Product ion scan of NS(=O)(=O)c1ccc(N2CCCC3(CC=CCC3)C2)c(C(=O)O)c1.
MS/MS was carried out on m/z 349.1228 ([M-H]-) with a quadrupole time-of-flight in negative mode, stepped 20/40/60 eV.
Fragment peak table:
305.134	100% <C16H21N2O2S->
208.044	10% <C10H10NO2S->
349.124	8% <C17H21N2O4S->
144.082	8% <C10H10N->
183.024	4%
78.974	2% <HNO2S->
Collision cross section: 186.8
